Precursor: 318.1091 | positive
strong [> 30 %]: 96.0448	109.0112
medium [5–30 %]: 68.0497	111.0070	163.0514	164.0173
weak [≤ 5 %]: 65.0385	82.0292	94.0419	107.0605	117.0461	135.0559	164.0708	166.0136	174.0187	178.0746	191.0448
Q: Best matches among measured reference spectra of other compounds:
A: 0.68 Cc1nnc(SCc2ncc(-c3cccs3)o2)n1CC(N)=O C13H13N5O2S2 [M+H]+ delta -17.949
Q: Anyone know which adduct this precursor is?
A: [M+H]+
Q: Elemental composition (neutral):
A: C15H15N3O5
Q: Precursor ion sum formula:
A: C15H16N3O5+
Q: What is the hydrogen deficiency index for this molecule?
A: 10
Q: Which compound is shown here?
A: 3-(3,4-dimethoxyphenyl)-4-[(3-methyl-1,2-oxazol-5-yl)methyl]-4,5-dihydro-1,2,4-oxadiazol-5-one
Q: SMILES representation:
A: COc1ccc(-c2noc(=O)n2Cc2cc(C)no2)cc1OC
Q: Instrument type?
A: Bruker timsTOF Pro 2
Q: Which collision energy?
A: 40 eV
Q: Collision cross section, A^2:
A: 172.3
